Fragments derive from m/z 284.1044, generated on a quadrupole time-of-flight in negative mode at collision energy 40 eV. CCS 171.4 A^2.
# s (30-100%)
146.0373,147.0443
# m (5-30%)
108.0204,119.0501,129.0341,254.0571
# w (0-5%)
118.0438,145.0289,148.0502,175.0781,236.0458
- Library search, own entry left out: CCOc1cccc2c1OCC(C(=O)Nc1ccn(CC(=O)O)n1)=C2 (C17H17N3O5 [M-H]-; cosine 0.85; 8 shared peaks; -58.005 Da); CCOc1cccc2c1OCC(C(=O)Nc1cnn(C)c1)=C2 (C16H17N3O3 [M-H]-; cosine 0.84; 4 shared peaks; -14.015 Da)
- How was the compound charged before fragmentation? [M-H]-
- Which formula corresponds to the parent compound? C15H15N3O3
- Which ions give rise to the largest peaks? 146.0373 C7H4N3O-, 119.0501 C8H7O-, 108.0204 C4H2N3O-
- Key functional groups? amide, benzene ring, pyrazole
- Predicted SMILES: CCOc1cccc2c1OCC(C(=O)Nc1cn[nH]c1)=C2
